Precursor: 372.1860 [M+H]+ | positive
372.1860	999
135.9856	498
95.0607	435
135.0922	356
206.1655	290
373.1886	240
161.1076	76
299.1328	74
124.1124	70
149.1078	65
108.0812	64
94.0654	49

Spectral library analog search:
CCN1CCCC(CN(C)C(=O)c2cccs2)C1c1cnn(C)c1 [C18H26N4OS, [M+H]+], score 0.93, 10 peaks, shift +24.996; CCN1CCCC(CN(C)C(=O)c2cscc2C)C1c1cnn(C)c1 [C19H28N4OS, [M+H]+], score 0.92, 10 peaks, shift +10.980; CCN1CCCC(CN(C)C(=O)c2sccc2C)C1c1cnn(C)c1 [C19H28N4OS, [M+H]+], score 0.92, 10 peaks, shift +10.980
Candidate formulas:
C19H25N5OS (+2.0 ppm), C24H22FN3 (-2.8 ppm), C17H27FN3O3P (+3.5 ppm), C21H23F2N3O (-5.9 ppm), C13H30ClN5O3S (+7.9 ppm); 56 CHNOPSFCl formulas within 10 ppm
What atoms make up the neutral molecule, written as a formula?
C19H25N5OS
Top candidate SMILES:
CCN1CCCC(CN(C)C(=O)c2sccc2C#N)C1c1cnn(C)c1
Which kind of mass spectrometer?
Bruker timsTOF Pro 2
Energy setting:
20/40/60 eV combined
Collision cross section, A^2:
185.2
